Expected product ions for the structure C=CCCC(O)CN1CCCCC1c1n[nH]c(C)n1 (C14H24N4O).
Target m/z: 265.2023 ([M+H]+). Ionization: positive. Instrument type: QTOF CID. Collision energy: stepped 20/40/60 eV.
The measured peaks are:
**MAJOR** 182.155 [C11H20NO+], 265.203 [C14H25N4O+]
**MODERATE** 84.056 [C3H6N3+], 84.081 [C5H10N+], 122.097 [C8H12N+], 247.192 [C14H23N4+]
**MINOR** 79.054 [C6H7+], 98.097 [C6H12N+], 150.103 [C8H12N3+], 164.144 [C11H18N+]
CCS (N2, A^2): 163.8
